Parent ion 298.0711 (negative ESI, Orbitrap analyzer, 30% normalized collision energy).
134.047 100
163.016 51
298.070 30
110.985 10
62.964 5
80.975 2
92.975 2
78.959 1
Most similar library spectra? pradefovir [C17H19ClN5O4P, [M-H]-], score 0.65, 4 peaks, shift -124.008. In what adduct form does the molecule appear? [M-H]-. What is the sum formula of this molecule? C10H14N5O4P. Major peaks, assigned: 163.016 C5H8O4P-, 134.047 C5H4N5-, 110.985 CH4O4P-, 62.964 O2P-. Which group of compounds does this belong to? Purines and purine derivatives. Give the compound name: Besifovir. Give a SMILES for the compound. Nc1ncc2ncn(CC3(OCP(=O)(O)O)CC3)c2n1.
